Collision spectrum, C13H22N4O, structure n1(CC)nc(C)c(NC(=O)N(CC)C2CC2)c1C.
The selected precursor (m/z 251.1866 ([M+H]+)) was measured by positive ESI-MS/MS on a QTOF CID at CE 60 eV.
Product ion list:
Ion m/z	69.046	78.035	83.061	93.045	95.048	95.061	96.069	97.040	110.072	111.056	121.041	123.044	136.052	137.059	138.067	166.098
Abund	23	9	8	9	12	51	28	11	15	6	26	25	11	7	100	10
ann	C3H5N2+	C5H4N+	C4H7N2+	C5H5N2+	C6H7O+	C5H7N2+	C5H8N2+	C4H5N2O+	C5H8N3+	C5H7N2O+	C6H5N2O+	-	C6H6N3O+	C6H7N3O+	C6H8N3O+	C8H12N3O+
CCS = 162.2
